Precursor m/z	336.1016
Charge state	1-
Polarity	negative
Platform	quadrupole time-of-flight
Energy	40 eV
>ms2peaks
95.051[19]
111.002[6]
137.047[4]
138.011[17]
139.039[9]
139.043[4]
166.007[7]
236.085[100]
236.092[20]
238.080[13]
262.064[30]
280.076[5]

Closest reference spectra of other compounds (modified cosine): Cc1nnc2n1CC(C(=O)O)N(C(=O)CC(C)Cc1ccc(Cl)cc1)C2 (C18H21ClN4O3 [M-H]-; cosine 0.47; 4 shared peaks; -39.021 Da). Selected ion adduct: [M-H]-. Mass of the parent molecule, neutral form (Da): 337.1081. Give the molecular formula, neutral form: C17H20ClNO4. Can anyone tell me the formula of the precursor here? C17H19ClNO4-. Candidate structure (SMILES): O=C(O)CC1(CC(=O)N2CCC(O)C2c2ccc(Cl)cc2)CC1.
